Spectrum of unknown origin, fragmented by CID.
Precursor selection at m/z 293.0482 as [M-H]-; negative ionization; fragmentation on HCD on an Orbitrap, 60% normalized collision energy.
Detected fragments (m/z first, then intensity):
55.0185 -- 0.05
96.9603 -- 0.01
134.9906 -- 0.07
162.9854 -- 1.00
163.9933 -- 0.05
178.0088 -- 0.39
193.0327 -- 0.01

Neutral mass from [M-H]-: 293.0482 + 1.0073 = 294.0555 Da.
Elemental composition C14H14O5S (-2.4 ppm, RDBE 8), picked from 27 formulas within 5 ppm.
Fragment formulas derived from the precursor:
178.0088 C9H6O2S-, loss of C5H7O3
55.0185 C3H3O-, loss of C11H10O4S
This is MSA-2 (C14H14O5S): COc1cc2cc(C(=O)CCC(=O)O)sc2cc1OC
What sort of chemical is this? Organoheterocyclic compounds > Benzothiophenes > 1-benzothiophenes
